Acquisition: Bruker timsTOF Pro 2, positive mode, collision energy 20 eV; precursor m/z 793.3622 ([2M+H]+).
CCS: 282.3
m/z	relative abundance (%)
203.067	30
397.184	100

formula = C22H22F2N4O
precursor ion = C44H45F4N8O2+
